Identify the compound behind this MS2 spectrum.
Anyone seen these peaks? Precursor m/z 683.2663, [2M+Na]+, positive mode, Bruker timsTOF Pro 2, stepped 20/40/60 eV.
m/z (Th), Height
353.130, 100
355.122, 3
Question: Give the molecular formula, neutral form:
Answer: C18H22N2O2S
Question: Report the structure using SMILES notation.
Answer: COc1cccc(N2CCC(CNC(=O)c3ccc(C)s3)C2)c1
